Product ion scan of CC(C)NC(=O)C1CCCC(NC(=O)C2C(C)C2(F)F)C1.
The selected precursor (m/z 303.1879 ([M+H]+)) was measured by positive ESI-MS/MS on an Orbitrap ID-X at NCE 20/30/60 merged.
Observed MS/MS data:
Product m/z|Rel. Int.
71.0289|8
81.0696|10
83.0853|11
126.0911|100
177.0898|9
178.0975|12
196.1132|8
244.1147|21
247.1190|12
